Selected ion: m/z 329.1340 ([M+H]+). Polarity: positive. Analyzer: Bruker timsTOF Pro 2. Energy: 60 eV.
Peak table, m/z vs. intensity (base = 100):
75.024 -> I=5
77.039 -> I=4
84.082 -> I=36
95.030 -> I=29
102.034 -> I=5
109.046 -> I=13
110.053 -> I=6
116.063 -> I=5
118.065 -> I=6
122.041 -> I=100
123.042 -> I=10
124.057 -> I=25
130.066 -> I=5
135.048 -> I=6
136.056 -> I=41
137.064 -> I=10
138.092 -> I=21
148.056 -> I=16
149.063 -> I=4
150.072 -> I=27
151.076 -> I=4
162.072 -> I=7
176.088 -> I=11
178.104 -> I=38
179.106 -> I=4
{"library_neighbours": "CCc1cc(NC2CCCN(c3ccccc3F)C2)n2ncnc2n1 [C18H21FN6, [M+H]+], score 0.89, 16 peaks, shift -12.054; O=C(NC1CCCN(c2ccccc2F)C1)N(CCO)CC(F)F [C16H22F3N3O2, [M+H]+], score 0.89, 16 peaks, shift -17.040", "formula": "C15H21FN2O3S", "precursor_ion": "C15H22FN2O3S+", "diagnostic_ions": "109.046 = fluorobenzyl; 84.082 = tetrahydropyridinium (piperidine type)", "rdbe": "6", "smiles": "CS(=O)(=O)CCC(=O)NC1CCCN(c2ccccc2F)C1", "name": "N-[1-(2-fluorophenyl)piperidin-3-yl]-3-methanesulfonylpropanamide"}
